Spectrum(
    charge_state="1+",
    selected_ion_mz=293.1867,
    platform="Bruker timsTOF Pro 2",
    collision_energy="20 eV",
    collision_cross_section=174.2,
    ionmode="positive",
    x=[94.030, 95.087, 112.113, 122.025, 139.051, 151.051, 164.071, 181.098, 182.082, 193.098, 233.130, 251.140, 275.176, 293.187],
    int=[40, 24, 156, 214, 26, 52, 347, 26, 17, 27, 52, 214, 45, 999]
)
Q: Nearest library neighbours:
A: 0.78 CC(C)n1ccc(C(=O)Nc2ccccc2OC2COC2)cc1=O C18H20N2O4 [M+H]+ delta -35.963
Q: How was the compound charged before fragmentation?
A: [M+H]+
Q: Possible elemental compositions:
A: C13H25FN2O4 (-1.4 ppm), C16H24N2O3 (+2.5 ppm), C14H26F2N2S (+3.2 ppm), C11H25ClN6O (+5.4 ppm), C16H27ClF2 (+8.5 ppm); 14 CHNOPSFCl formulas within 10 ppm
Q: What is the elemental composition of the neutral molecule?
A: C16H24N2O3
Q: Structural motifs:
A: amide, alcohol, pyridine, piperidine
Q: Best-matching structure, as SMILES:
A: C1CN(C(=O)c2ccc(OC(C)C)cn2)C(C)CC1CO
Q: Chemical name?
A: [(2S,4S)-2-methyl-1-[5-(propan-2-yloxy)pyridine-2-carbonyl]piperidin-4-yl]methanol
